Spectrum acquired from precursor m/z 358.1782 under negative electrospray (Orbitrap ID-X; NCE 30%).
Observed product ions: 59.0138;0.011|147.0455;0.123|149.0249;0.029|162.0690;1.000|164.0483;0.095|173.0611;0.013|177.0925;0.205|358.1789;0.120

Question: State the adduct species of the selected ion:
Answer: [M-H]-
Question: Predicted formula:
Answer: C19H25N3O4
Question: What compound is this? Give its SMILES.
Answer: C(C(=O)O)C1c2cc(OC)c(OC)cc2CCN1Cc1cn(C)nc1C
